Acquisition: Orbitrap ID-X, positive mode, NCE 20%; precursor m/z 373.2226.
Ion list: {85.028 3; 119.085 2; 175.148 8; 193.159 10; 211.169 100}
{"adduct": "[M+H]+", "neutral_losses": "C6H10O5 (an anhydrohexose) to 211.169; C6H12O6 (a hexose) to 193.159", "formula": "C19H32O7", "np_class": "Terpenoids > Apocarotenoids > Megastigmanes", "smiles": "CC1=C(CCC(C)OC2OC(CO)C(O)C(O)C2O)C(C)(C)CCC1=O", "name": "Megastigm-5-en-4-one 9-glucoside"}
